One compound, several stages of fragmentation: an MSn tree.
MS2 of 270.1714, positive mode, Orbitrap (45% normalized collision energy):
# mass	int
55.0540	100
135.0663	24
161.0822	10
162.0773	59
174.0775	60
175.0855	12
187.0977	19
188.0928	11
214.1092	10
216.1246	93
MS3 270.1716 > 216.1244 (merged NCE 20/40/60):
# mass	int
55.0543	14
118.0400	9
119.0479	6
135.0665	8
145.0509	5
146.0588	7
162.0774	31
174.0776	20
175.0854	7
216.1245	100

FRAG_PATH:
C15H20N5+ -(C4H6)-> C11H14N5+
PRECURSOR_TYPE: [M+H]+. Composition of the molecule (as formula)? C15H19N5. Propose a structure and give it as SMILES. Nc1ccc2c(N(CC3CC3)CC3CC3)ncnc2n1.
